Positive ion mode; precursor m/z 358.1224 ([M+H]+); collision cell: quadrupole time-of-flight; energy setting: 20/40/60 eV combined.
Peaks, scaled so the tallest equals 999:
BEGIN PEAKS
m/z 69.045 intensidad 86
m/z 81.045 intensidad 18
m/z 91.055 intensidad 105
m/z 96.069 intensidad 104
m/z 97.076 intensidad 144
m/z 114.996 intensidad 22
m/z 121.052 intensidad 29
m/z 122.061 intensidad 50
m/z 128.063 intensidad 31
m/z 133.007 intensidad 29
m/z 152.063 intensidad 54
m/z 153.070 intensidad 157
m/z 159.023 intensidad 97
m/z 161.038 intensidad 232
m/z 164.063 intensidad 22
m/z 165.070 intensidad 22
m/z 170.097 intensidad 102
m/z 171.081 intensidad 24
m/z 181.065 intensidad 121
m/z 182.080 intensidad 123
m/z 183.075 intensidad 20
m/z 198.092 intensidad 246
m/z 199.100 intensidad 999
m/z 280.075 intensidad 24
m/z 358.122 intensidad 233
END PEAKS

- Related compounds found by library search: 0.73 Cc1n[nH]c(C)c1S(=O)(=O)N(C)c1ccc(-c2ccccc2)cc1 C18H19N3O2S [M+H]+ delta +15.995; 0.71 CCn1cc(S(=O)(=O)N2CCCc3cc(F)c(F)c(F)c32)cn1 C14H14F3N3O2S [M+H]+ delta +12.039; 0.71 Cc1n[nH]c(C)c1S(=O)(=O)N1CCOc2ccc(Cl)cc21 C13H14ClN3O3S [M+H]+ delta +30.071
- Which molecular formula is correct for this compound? C18H19N3O3S
- Number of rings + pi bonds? 11
- Functional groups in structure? phenol; aniline nitrogen; sulfonamide; benzene ring; pyrazole
- In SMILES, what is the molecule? CCn1cc(S(=O)(=O)Nc2cc(Cc3ccccc3)ccc2O)cn1
